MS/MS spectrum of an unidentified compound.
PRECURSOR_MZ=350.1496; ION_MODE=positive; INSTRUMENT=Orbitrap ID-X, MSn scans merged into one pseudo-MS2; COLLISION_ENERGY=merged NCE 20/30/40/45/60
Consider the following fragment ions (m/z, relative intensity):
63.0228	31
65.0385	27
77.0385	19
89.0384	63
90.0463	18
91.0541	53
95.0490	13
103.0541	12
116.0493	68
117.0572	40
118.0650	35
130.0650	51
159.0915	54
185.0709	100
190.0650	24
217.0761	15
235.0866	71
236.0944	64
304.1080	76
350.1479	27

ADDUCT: [M+H]+
PRECURSOR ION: C20H20N3O3+
FORMULA: C20H19N3O3
NAME: ETHYL 3-(3-METHYL-1-PHENYL-1H-PYRAZOLE-5-AMIDO)BENZOATE
SMILES: CCOC(=O)c1cccc(NC(=O)c2cc(C)nn2-c2ccccc2)c1
